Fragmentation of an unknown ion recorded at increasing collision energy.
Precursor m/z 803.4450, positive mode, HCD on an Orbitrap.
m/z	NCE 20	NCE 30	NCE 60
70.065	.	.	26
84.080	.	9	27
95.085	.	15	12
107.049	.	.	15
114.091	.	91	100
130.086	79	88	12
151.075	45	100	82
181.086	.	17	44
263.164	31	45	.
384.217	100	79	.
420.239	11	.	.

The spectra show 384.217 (C23H30NO4+) as the strongest signal at low energy, with 114.091 (C6H12NO+) taking its place at high energy.
adduct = [M+H]+
fragments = 420.239 C23H34NO6+, 384.217 C23H30NO4+, 263.164 C16H23O3+, 181.086 C10H13O3+, 151.075 C9H11O2+, 130.086 C6H12NO2+, 114.091 C6H12NO+, 107.049 C7H7O+
formula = C46H62N2O10
smiles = COc1ccc(CCC(OC(=O)C2CCCCN2C(=O)C(c2cc(OC)c(OC)c(OC)c2)C2CCCCC2)c2cccc(OCCN3CCOCC3)c2)cc1OC
name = SAFit2
